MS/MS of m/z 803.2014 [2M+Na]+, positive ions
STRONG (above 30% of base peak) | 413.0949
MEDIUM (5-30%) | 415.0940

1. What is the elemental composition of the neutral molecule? C19H19FN2O4S
2. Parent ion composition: C38H38F2N4NaO8S2+
3. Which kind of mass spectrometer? Bruker timsTOF Pro 2
4. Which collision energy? 20 eV
5. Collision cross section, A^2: 248.6
